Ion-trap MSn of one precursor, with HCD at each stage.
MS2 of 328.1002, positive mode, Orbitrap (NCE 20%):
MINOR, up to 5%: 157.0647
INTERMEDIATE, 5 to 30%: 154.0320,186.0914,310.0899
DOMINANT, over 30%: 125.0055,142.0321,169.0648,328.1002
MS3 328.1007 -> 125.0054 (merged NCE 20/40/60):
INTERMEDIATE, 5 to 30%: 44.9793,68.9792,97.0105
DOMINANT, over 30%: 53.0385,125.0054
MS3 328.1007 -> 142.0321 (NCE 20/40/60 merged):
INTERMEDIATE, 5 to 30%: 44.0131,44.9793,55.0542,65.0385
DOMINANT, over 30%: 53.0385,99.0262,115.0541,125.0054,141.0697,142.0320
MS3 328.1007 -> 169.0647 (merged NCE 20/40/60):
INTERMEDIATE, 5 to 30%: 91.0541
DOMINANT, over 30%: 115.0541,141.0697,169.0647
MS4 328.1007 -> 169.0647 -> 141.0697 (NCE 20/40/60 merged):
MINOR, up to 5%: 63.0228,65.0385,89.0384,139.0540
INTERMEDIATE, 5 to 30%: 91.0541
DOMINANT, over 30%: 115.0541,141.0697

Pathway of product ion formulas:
C18H18NO3S+ -(C12H13NO2)-> C6H5OS+
C18H18NO3S+ -(C12H10O2)-> C6H8NOS+
C18H18NO3S+ -(C6H9NO2S)-> C12H9O+ -(CO)-> C11H9+
What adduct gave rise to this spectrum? [M+H]+
Proposed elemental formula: C18H17NO3S
Suggested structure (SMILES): Cc1csc(C(=O)N2CCC3(CC2)OC(=O)c2ccccc23)c1
